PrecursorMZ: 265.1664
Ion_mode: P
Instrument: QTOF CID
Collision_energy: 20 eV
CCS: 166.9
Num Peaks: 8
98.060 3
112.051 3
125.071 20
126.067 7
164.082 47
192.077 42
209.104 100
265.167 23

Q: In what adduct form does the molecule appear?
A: [M+H]+
Q: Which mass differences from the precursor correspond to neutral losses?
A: C4H8 (butene) to 209.104
Q: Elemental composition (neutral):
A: C13H20N4O2
Q: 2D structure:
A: C(Nc1cncc(OCC(C)C)n1)C1CCC(=O)N1
